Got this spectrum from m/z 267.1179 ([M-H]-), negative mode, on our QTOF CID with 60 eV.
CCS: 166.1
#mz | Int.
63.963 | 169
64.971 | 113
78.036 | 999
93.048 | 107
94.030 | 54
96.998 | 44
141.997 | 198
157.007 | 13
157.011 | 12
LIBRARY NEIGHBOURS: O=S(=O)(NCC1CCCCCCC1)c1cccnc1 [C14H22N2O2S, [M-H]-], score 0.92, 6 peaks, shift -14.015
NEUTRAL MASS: 268.1245
FORMULA: C13H20N2O2S
SMILES: O=S(=O)(NCCCC1CCCC1)c1cccnc1
